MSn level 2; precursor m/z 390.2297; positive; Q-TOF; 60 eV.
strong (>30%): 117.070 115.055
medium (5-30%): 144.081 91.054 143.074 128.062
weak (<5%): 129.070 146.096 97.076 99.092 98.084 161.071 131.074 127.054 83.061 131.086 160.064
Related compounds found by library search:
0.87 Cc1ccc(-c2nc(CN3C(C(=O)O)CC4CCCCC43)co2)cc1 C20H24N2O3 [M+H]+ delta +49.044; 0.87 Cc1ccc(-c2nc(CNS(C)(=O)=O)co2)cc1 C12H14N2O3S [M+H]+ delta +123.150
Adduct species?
[M+H]+
Computed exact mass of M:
389.2216
What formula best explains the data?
C23H27N5O
Notable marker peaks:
91.054 = benzyl/tropylium
Substructures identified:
secondary amine; tertiary amine; benzene ring; piperazine; pyrimidine
Suggested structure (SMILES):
O=c1[nH]c(CN2CCN(Cc3cccc4c3CCNC4)CC2)nc2ccccc12
